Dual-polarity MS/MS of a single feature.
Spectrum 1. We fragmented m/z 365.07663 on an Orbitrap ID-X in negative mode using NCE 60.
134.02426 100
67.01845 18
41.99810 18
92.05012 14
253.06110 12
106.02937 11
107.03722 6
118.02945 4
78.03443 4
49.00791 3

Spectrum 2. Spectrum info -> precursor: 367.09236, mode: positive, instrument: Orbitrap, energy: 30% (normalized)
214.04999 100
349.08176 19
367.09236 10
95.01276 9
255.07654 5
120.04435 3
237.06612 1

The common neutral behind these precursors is 366.0839 from 365.07663 as [M-H]-; 366.0851 from 367.09236 as [M+H]+.
Formula: C19H14N2O6
Fragments: from the [M+H]+ precursor, 349.08176 C19H13N2O5+; 255.07654 C14H11N2O3+; 214.04999 C12H8NO3+; 95.01276 C5H3O2+
Class: Benzene and substituted derivatives / Anilides
Smiles: O=C(Nc1ccc(O)c(C(=O)O)c1)c1cccc(NC(=O)c2ccco2)c1
